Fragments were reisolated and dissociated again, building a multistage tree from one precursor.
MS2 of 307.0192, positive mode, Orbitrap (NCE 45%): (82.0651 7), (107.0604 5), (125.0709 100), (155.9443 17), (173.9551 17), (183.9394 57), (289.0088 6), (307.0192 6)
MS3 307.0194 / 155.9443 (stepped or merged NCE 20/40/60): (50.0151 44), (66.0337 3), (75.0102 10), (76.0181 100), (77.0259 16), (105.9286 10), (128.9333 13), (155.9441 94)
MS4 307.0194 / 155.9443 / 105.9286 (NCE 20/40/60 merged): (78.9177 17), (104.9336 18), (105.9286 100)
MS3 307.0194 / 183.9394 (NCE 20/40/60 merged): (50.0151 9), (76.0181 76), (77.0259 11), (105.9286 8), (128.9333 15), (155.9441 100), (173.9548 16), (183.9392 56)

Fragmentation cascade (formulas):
C12H12BrN4O+, minus C7H9N3O gives C5H3BrN+, minus C4H2 gives CHBrN+
C12H12BrN4O+, minus C6H9N3 gives C6H3BrNO+
Q: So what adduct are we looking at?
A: [M+H]+
Q: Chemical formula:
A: C12H11BrN4O
Q: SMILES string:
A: Cc1cc(C)nc(NC(=O)c2cncc(Br)c2)n1
